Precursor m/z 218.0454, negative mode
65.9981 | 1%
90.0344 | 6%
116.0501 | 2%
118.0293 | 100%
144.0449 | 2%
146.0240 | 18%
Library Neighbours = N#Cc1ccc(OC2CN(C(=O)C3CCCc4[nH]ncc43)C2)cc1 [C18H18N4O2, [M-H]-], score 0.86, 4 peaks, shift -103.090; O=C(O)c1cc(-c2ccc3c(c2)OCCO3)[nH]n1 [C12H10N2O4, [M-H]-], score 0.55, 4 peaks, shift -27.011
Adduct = [M-H]-
Formula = C11H9NO4
Fragments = 146.0240 C8H4NO2-; 118.0293 C7H4NO-
Smiles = O=C(O)c1cc2cc3c(cc2[nH]1)OCCO3
Instrument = Orbitrap ID-X
Collision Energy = 60% (normalized)
